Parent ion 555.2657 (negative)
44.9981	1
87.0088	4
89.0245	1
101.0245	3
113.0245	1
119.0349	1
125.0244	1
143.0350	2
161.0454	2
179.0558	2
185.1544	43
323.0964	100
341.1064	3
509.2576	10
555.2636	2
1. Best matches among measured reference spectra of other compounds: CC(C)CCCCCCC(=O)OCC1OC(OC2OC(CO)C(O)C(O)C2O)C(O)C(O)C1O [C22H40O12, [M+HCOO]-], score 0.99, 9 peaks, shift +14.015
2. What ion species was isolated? [M+HCOO]-
3. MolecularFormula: C23H42O12
4. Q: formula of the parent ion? C24H43O14-
5. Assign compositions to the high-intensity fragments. 509.2576 C23H41O12-, 185.1544 C11H21O2-, 87.0088 C3H3O3-
6. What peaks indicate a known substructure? 185.1544 = fatty acyl carboxylate 11:0
7. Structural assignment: CC(C)CCCCCCCC(=O)OCC1OC(OC2OC(CO)C(O)C(O)C2O)C(O)C(O)C1O
8. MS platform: Orbitrap ID-X
9. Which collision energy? NCE 20
